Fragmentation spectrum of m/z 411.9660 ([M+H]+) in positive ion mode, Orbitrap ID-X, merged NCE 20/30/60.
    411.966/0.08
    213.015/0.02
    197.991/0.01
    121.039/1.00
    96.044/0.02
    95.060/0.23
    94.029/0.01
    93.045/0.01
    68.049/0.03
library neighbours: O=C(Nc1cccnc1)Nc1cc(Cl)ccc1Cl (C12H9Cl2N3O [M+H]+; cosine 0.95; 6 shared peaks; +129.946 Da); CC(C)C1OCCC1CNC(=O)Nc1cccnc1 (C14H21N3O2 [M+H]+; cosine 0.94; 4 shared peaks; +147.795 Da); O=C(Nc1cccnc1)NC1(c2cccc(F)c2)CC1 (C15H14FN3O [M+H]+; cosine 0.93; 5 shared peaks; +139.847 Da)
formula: C15H15Br2N3O
class: Benzenoids / Benzene and substituted derivatives
smiles: CC(C)c1cc(Br)c(NC(=O)Nc2cccnc2)c(Br)c1
